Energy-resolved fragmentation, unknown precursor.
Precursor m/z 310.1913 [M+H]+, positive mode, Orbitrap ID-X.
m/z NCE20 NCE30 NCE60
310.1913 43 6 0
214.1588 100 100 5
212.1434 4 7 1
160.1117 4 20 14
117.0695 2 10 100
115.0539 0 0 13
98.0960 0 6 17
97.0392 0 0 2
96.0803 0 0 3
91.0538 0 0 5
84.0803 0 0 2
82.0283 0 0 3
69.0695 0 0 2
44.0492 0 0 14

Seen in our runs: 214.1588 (C15H20N+) tops the low-energy scan, 117.0695 (C9H9+) tops the high-energy scan.
{"fragments": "214.1588 C15H20N+, 160.1117 C11H14N+, 117.0695 C9H9+, 115.0539 C9H7+, 98.0960 C6H12N+, 44.0492 C2H6N+", "formula": "C19H23N3O", "smiles": "c1cnc(OCC2CCCN(C3Cc4ccccc4C3)C2)nc1"}
